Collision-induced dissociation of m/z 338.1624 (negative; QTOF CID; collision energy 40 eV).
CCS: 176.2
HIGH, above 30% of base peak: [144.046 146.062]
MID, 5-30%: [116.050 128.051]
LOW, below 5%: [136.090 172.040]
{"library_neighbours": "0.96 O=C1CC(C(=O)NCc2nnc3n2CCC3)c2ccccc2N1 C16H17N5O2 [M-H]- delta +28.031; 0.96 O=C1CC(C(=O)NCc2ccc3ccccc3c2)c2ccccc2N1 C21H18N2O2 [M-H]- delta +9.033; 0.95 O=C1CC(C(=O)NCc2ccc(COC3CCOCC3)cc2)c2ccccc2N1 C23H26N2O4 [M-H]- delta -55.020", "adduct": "[M-H]-", "neutral_mass": "339.1695", "formula": "C18H21N5O2", "fragments": "146.062 C9H8NO-, 144.046 C9H6NO-, 128.051 C9H6N-, 116.050 C8H6N-", "groups": "amide; lactam; benzene ring", "name": "2-oxo-N-({5H,6H,7H,8H,9H-[1,2,4]triazolo[4,3-a]azepin-3-yl}methyl)-1,2,3,4-tetrahydroquinoline-4-carboxamide", "smiles": "C1(=O)CC(C(=O)NCc2nnc3n2CCCCC3)c2ccccc2N1"}
